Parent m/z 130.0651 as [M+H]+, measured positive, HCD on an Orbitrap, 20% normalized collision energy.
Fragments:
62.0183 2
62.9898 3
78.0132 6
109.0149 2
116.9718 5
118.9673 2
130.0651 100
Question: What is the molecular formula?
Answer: C9H7N
